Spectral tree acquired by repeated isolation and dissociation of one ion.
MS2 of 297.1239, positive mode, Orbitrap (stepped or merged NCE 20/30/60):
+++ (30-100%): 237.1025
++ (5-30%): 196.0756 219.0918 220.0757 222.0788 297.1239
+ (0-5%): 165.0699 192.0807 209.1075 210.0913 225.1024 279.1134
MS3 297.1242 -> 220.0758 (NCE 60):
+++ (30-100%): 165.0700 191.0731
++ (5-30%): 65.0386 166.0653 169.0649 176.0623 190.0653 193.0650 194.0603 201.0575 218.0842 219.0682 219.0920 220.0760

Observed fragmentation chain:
C17H17N2O3+ -(C2H7NO2)-> C15H10NO+
Ion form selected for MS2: [M+H]+. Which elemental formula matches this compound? C17H16N2O3. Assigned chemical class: Organoheterocyclic compounds > Indoles and derivatives > Indolines. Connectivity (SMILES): Cc1c[nH]c(C=C2C(=O)Nc3ccccc32)c1CCC(=O)O.
